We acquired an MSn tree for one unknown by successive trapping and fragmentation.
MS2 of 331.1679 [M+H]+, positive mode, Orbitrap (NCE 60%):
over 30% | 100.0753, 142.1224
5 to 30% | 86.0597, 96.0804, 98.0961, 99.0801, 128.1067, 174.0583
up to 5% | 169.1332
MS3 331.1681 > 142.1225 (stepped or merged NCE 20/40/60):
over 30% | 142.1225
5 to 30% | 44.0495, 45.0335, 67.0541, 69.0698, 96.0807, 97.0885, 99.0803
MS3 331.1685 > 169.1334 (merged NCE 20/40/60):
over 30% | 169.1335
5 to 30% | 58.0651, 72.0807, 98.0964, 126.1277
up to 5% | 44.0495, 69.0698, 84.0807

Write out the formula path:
C15H27N2O4S+ -(C7H11NO3S)-> C8H16NO+
Which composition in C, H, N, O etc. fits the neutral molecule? C15H26N2O4S. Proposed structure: C1CN(C(=O)CSCC(=O)N2CCC(C)C(OC)C2)CCO1.
